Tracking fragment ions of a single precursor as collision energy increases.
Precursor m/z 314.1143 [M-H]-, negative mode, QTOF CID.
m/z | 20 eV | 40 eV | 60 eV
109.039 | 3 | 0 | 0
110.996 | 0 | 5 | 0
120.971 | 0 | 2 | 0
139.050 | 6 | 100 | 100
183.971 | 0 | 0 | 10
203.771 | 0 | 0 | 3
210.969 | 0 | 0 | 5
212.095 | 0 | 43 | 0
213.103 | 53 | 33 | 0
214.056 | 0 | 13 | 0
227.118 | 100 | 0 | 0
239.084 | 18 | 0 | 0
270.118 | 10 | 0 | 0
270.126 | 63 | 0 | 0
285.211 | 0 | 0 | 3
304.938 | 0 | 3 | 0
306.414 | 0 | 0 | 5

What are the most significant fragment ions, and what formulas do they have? 270.126 C15H16N3O2-; 239.084 C14H11N2O2-; 139.050 C6H7N2O2-
MolecularFormula: C16H17N3O4
Molecular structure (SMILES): Cc1cc(C)cc(C(NC(=O)c2ccc(=O)n(C)n2)C(=O)O)c1
